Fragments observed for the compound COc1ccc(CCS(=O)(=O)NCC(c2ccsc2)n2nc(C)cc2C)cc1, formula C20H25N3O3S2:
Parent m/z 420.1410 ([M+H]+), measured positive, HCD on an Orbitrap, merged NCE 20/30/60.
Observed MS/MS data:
79.054 | 6 "C6H7+"
80.049 | 3 "C5H6N+"
97.076 | 57 "C5H9N2+"
103.054 | 5 "C8H7+"
105.069 | 27 "C8H9+"
120.057 | 4
121.064 | 3 "C8H9O+"
125.029 | 15 "C6H7NS+"
126.037 | 2 "C6H8NS+"
135.080 | 100 "C9H11O+"
243.084 | 3
260.110 | 5
324.072 | 7 "C15H18NO3S2+"
420.141 | 8 "C20H26N3O3S2+"
